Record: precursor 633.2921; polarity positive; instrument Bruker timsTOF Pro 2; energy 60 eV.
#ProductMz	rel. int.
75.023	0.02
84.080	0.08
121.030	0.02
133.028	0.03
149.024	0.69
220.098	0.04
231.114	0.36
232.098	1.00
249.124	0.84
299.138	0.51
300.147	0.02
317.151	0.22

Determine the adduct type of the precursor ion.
[2M+H]+
So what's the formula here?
C17H20N2O4
What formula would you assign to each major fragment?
317.151 C17H21N2O4+, 299.138 C17H19N2O3+, 249.124 C13H17N2O3+, 232.098 C13H14NO3+, 231.114 C13H15N2O2+, 220.098 C12H14NO3+, 149.024 C8H5O3+, 84.080 C5H10N+
Molecular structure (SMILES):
C1CN(C(=O)c2cccc(C(=O)O)c2)CCC1NC(=O)C1CC1
